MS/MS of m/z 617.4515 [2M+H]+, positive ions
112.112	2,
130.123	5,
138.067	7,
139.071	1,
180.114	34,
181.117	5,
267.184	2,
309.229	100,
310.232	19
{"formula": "C16H28N4O2", "fragments": "309.229 C16H29N4O2+; 180.114 C9H14N3O+; 138.067 C6H8N3O+; 130.123 C7H16NO+", "name": "N-[3,5-dimethyl-1-(propan-2-yl)-1H-pyrazol-4-yl]-4-(1-hydroxyethyl)piperidine-1-carboxamide", "smiles": "Cc1nn(C(C)C)c(C)c1NC(=O)N1CCC(C(C)O)CC1", "instrument": "Bruker timsTOF Pro 2", "collision_energy": "stepped 20/40/60 eV", "ccs": "258.0"}
